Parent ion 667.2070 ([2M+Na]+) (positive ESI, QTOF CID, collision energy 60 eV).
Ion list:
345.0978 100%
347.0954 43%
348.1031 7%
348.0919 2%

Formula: C16H19ClN2O3
